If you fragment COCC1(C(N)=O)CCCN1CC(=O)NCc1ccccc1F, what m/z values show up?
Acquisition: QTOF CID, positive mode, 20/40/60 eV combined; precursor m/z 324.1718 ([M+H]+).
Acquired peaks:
No.         Mass        norm. int.
1           279.151     100
2           126.092     46
3           114.092     45
4           109.046     23
5           171.114     20
6           98.061      17
7           324.172     13
8           94.066      12
Ion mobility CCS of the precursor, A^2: 176.2
